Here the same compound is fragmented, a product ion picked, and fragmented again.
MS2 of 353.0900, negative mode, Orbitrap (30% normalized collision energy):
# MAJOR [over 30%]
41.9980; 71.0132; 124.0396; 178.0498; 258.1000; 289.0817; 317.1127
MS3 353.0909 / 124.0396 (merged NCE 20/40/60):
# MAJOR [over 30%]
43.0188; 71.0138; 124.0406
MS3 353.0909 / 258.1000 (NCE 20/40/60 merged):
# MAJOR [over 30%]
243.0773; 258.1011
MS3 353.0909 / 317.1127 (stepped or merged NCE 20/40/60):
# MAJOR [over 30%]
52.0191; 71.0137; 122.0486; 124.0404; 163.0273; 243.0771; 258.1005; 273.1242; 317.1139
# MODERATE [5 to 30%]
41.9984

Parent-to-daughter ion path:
C16H18ClN2O5-, minus C2H4ClO2 gives C14H14N2O3-
C16H18ClN2O5-, minus ClH gives C16H17N2O5-
Identify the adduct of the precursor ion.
[M+Cl]-
From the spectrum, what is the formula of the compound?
C16H18N2O5
SMILES:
COc1cc(C(=O)Nc2onc3c2CCC3)cc(OC)c1OC
